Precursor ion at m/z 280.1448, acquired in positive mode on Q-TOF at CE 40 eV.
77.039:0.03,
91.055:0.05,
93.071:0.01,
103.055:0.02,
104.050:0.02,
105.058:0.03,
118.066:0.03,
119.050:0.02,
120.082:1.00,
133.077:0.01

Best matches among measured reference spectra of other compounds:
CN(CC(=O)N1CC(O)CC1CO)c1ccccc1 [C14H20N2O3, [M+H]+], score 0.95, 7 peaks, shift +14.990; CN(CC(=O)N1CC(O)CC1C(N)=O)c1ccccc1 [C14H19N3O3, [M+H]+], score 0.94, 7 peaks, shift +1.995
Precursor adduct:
[M+H]+
Give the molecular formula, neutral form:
C17H17N3O
Determine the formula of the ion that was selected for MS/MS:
C17H18N3O+
Number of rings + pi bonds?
11
Library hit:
N-methyl-N-{[5-(4-methylphenyl)-1,3,4-oxadiazol-2-yl]methyl}aniline
Proposed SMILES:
Cc1ccc(-c2nnc(CN(C)c3ccccc3)o2)cc1
